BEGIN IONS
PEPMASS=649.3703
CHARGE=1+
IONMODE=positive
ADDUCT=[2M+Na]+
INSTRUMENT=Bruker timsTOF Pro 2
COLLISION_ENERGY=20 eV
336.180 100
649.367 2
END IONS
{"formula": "C17H23N5O"}
